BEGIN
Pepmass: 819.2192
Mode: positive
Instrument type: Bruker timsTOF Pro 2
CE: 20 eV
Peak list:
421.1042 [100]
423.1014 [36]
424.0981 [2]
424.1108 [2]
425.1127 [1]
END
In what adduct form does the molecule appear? [2M+Na]+. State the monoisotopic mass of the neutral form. 398.1146. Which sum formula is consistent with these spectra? C20H19ClN4O3.
